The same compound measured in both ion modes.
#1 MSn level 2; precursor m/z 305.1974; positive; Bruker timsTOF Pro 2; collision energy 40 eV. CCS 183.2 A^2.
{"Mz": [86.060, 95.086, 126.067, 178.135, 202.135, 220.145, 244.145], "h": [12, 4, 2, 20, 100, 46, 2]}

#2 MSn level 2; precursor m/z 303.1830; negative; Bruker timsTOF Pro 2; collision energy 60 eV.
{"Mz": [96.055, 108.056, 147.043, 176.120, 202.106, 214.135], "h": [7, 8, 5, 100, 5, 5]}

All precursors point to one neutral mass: 304.1901 from 305.1974 as [M+H]+; 304.1903 from 303.1830 as [M-H]-.
Proposed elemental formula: C16H24N4O2
Write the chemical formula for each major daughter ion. from the [M-H]- precursor, 214.135 C13H16N3-; 176.120 C10H14N3-; 108.056 C5H6N3-
Deduced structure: O=C(CC1COCCN1)Nc1cc(C2CC3CCC2C3)[nH]n1
